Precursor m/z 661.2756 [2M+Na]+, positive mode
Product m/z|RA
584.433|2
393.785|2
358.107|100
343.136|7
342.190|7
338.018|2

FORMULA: C18H17N5O
INSTRUMENT: Bruker timsTOF Pro 2
COLLISION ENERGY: 20 eV
CCS: 295.3
